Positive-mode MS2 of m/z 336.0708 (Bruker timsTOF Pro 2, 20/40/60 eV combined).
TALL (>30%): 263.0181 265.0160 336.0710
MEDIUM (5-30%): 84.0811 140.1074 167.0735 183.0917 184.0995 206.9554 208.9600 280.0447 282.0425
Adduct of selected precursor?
[M+H]+
Q: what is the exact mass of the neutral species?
335.0633
Formula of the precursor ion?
C15H19BrN3O+
Fragment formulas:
263.0181 C12H12BrN2+; 140.1074 C8H14NO+; 84.0811 C5H10N+
What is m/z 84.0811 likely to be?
C5H10N+
Seeing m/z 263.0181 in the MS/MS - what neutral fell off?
C3H7NO
Which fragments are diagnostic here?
84.0811 = tetrahydropyridinium (piperidine type)
Based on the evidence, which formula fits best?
C15H18BrN3O
What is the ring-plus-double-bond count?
8
Structural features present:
amide, aniline nitrogen, nitrile, benzene ring, piperidine, aryl bromide
Inferred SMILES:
CCC(=O)NC1CCCN(c2ccc(Br)cc2C#N)C1
